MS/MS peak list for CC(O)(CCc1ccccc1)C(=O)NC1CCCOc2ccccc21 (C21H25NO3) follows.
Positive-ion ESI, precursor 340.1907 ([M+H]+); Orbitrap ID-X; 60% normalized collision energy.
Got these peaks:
91.054 100 C7H7+
107.049 18 C7H7O+
117.070 2 C9H9+
119.085 18 C9H11+
129.069 3 C10H9+
131.085 6 C10H11+
132.057 9 C9H8O+
147.080 37 C10H11O+
